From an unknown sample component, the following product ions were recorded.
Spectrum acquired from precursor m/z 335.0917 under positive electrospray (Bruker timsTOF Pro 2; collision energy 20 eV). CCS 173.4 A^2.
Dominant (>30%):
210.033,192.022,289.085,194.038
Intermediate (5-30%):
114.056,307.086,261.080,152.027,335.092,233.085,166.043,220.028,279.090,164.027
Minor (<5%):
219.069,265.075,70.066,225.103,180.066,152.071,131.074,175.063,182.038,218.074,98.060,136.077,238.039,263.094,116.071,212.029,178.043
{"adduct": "[M+H]+", "neutral_losses": "CH2O2 (formic acid (or H2O + CO)) to 289.085", "formula": "C15H15ClN4O3", "smiles": "Cc1c(C(=O)N2CCCC2C(=O)O)nnn1-c1ccccc1Cl"}
